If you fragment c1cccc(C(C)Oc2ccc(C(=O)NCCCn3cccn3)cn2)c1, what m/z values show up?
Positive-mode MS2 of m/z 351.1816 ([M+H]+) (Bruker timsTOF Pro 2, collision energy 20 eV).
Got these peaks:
351.180	5
258.075	2
248.130	4
247.120	100
238.053	3
179.082	75
174.094	4
174.087	3
126.104	2
110.070	4
109.074	9
105.070	54
CCS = 187.1
